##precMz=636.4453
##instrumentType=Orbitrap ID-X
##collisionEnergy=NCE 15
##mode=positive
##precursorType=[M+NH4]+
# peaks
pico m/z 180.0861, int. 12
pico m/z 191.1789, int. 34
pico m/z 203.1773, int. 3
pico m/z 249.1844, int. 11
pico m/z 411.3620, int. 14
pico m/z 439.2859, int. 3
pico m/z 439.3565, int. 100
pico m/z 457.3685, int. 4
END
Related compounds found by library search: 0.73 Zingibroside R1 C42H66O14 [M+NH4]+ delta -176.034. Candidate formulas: C31H58F4O7 (-0.6 ppm), C28H53F3N10S (-2.1 ppm), C29H59Cl2F3N6 (-2.5 ppm), C36H58O8 (-2.7 ppm); 103 CHNOPSFCl formulas within 5 ppm. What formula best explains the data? C36H58O8. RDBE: 8. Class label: Lipids and lipid-like molecules / Prenol lipids. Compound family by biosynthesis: Terpenoids / Triterpenoids / Oleanane triterpenoids. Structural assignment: CC1(C)CCC2(C(=O)OC3OC(CO)C(O)C(O)C3O)CCC3(C)C(=CCC4C5(C)CCC(O)C(C)(C)C5CCC43C)C2C1.
